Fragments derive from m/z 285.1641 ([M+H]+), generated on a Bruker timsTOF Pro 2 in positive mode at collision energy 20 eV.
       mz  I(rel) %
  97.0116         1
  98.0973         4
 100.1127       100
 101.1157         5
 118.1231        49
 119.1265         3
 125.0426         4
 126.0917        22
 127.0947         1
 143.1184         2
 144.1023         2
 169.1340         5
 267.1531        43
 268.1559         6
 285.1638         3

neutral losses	H2O (water) to 267.1531
formula	C14H24N2O2S
smiles	CCN(CC(C)(C)O)C(=O)NC(C)Cc1ccsc1
